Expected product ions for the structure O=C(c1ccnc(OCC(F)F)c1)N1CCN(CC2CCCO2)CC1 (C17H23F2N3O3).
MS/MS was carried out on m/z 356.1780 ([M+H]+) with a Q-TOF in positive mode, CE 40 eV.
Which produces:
# m/z (Th)	INTENSITY (%)	annotation
67.0546	8	C5H7+
83.0290	3
84.0685	4	C4H8N2+
85.0651	30	C5H9O+
98.0853	2	C5H10N2+
99.0919	3	C5H11N2+
128.1082	5	C7H14NO+
131.0312	5
158.0418	31	C7H6F2NO+
169.1349	4	C9H17N2O+
170.1401	3
186.0368	100	C8H6F2NO2+
211.0674	3	C10H9F2N2O+
212.0514	3	C10H8F2NO2+
229.0789	42	C10H11F2N2O2+
255.0943	93	C12H13F2N2O2+
272.1203	16	C12H16F2N3O2+
284.1206	18	C13H16F2N3O2+
313.1362	32	C15H19F2N2O3+
356.1791	18	C17H24F2N3O3+
